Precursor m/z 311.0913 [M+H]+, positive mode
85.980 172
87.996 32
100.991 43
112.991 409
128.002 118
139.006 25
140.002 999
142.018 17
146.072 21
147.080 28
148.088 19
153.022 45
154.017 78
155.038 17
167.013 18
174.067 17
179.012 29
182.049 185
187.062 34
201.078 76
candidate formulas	C10H15F5O5 (+0.2 ppm), C13H15ClN4O3 (+2.4 ppm), C7H15F4N4O3P (+7.2 ppm); 64 CHNOPSFCl formulas within 10 ppm
formula	C13H15ClN4O3
smiles	C1CCN(c2ncc(Cl)c(C(=O)NC3(C(=O)O)CC3)n2)C1
instrument	Bruker timsTOF Pro 2
collision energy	60 eV
ccs	170.7
